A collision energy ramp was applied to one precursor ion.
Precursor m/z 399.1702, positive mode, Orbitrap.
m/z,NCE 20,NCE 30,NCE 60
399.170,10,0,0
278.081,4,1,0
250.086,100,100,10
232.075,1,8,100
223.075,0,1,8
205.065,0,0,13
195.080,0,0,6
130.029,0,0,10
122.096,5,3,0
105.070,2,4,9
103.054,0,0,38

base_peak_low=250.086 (C16H12NO2+); base_peak_high=232.075 (C16H10NO+)
Q: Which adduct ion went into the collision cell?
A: [M+H]+
Q: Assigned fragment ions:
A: 250.086 C16H12NO2+; 232.075 C16H10NO+; 205.065 C15H9O+; 103.054 C8H7+
Q: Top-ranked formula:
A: C25H22N2O3
Q: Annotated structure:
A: O=C(NCCc1ccccc1)C(Cc1ccccc1)N1C(=O)c2ccccc2C1=O
